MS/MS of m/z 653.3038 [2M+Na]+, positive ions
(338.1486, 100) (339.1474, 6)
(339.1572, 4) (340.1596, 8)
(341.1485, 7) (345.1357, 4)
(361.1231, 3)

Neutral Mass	315.1583
Formula	C17H21N3O3
Fragments	338.1486 C17H21N3NaO3+
Instrument	Bruker timsTOF Pro 2
Collision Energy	20 eV
Ccs	254.8
